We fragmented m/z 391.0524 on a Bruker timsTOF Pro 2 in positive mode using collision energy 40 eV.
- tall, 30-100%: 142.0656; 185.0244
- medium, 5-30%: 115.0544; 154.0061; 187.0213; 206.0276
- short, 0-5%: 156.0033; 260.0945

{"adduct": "[M+H]+", "formula": "C18H15ClN2O4S", "precursor_ion": "C18H16ClN2O4S+", "groups": "ester, methoxy, aniline nitrogen, sulfonamide, benzene ring, pyridine, aryl chloride", "name": "methyl 2-chloro-5-(3-methylquinoline-8-sulfonamido)benzoate", "smiles": "COC(=O)c1cc(NS(=O)(=O)c2cccc3cc(C)cnc23)ccc1Cl"}
